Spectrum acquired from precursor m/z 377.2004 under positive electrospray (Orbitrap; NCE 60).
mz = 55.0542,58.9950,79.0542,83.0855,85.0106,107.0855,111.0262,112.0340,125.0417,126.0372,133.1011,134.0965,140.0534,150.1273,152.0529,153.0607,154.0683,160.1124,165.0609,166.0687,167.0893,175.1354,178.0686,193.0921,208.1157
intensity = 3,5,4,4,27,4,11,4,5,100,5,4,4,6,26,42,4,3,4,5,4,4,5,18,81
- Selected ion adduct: [M+H]+
- Assigned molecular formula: C19H28N4O2S
- In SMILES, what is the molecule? CC1(C)Cc2nc(Cn3cc(C4(O)CCOCC4)nn3)sc2C(C)(C)C1
